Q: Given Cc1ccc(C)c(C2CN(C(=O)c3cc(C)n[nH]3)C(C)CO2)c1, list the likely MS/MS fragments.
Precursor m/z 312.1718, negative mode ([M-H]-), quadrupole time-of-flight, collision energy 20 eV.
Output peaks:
Abundant (30-100%) at m/z 125.036, 147.082 [C10H11O-], 312.173 [C18H22N3O2-].
Less abundant (5-30%) at m/z 81.046 [C4H5N2-], 164.083 [C8H10N3O-], 254.130 [C15H16N3O-].
Low abundance (0-5%) at m/z 100.040 [C4H6NO2-], 178.099 [C9H12N3O-].
